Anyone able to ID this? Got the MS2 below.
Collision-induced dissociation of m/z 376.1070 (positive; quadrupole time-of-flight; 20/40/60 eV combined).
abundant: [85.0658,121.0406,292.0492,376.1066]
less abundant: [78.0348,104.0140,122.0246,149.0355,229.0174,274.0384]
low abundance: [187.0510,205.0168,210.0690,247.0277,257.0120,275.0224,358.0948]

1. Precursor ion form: [M+H]+
2. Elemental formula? C18H18ClN3O4
3. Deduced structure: c1(C(=O)Nc2cc(Cl)ccc2OCC2CCCO2)cccc(C(N)=O)n1
